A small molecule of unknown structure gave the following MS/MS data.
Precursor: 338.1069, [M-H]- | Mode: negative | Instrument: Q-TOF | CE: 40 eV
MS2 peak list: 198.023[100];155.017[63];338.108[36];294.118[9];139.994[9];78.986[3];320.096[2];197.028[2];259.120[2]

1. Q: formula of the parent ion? C16H20NO5S-
2. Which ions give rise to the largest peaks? 294.118 C15H20NO3S-, 198.023 C8H8NO3S-, 155.017 C7H7O2S-
3. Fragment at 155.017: C7H7O2S-
4. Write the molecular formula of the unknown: C16H21NO5S
5. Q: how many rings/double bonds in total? 7
6. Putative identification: 2-(4-methanesulfonylbenzamido)-2-methylcyclohexane-1-carboxylic acid
7. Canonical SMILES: CC1(NC(=O)c2ccc(S(C)(=O)=O)cc2)CCCCC1C(=O)O
